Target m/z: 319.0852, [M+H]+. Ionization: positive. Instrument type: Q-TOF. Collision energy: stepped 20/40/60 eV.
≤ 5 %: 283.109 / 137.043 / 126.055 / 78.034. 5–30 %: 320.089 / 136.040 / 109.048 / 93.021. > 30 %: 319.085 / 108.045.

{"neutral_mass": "318.0771", "precursor_ion": "C16H16ClN2O3+", "fragments": "283.109 C16H15N2O3+; 136.040 C7H6NO2+; 108.045 C6H6NO+", "neutral_losses": "ClH (hydrogen chloride) to 283.109", "formula": "C16H15ClN2O3", "rdbe": "10", "groups": "amide, methoxy, benzene ring, pyridine, aryl chloride", "smiles": "COc1ccnc(C(=O)N2CC(C)Oc3c(Cl)cccc32)c1"}
